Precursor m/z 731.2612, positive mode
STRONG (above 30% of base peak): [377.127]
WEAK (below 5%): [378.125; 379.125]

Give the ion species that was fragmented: [2M+Na]+. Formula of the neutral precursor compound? C15H22N4O4S. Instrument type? Bruker timsTOF Pro 2. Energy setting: 20 eV. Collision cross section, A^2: 264.4.
